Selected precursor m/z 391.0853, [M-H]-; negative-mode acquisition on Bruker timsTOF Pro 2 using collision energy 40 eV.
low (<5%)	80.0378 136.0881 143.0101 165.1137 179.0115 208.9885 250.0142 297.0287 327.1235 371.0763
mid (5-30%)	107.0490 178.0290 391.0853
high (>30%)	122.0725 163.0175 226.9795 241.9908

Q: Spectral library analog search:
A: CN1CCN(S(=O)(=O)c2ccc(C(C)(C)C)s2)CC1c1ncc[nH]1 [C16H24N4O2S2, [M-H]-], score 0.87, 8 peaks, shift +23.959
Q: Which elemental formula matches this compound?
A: C15H16F4N4O2S
Q: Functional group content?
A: tertiary amine; sulfonamide; benzene ring; piperazine; imidazole; trifluoromethyl; aryl fluoride
Q: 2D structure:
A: CN1CCN(S(=O)(=O)c2ccc(F)c(C(F)(F)F)c2)CC1c1ncc[nH]1
